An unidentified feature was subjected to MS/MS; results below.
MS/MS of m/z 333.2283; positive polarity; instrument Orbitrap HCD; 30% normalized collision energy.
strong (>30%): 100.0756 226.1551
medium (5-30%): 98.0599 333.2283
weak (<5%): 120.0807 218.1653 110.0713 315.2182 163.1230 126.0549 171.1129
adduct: [M+H]+
formula: C18H28N4O2
smiles: Cc1cccc(CCN2CCN(C(=O)CN3CCOCC3)CC2)n1
